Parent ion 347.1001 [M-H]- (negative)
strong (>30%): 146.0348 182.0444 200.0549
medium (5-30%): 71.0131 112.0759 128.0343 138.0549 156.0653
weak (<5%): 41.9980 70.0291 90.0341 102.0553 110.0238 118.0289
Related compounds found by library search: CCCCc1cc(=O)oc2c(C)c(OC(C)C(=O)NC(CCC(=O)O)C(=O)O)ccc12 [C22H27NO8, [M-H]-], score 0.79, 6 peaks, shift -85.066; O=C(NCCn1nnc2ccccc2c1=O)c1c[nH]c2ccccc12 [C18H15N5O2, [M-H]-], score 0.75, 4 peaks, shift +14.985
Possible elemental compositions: C15H16N4O6 (+1.1 ppm), C11H21FO11 (+1.7 ppm), C23H18ClF (-2.1 ppm), C10H23Cl2FN6S (+2.2 ppm), C8H19ClF2N8OS (+4.2 ppm); 51 CHNOPSFCl formulas within 5 ppm
Write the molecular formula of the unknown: C15H16N4O6
Translate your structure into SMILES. O=C(O)CCC(NC(=O)CCn1nnc2ccccc2c1=O)C(=O)O
Instrument: Orbitrap ID-X
Which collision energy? NCE 30
